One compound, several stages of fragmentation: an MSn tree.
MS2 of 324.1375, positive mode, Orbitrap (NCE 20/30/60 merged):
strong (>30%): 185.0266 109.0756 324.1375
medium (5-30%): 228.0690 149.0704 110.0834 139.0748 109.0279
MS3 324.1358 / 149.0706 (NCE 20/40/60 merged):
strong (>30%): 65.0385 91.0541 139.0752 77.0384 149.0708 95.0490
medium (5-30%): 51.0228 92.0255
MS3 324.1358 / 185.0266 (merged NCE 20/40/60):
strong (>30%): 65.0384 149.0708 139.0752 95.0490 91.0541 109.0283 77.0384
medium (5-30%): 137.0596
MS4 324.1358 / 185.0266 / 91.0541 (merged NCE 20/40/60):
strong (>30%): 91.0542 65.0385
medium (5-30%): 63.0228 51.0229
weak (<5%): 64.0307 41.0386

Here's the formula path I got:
C15H22N3O3S+, minus C7H13N3 gives C8H9O3S+, minus CH2O3S gives C7H7+
- Ion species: [M+H]+
- Top-ranked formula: C15H21N3O3S
- Please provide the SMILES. CCOc1ccc(S(=O)(=O)N(C)Cc2cnn(C)c2C)cc1
